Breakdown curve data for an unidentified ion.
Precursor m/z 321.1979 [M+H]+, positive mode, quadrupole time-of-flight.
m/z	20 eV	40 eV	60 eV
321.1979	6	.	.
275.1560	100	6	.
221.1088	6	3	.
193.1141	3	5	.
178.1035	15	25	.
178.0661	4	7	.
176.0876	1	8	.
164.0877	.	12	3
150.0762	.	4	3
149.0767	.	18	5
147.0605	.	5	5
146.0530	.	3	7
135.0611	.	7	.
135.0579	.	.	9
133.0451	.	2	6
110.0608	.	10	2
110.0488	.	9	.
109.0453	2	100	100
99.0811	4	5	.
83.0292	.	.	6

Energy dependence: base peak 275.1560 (C16H20FN2O+) at low CE -> 109.0453 (C7H6F+) at high CE.
- List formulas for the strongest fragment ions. 275.1560 C16H20FN2O+; 178.1035 C11H13FN+; 164.0877 C10H11FN+; 149.0767 C10H10F+; 109.0453 C7H6F+
- Top-ranked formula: C18H25FN2O2
- Proposed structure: CCOC(C(=O)N1CCC(c2ccc(F)cc2)C(N)C1)C1CC1
- Library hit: rac-1-[(3R,4R)-3-amino-4-(4-fluorophenyl)piperidin-1-yl]-2-cyclopropyl-2-ethoxyethan-1-one
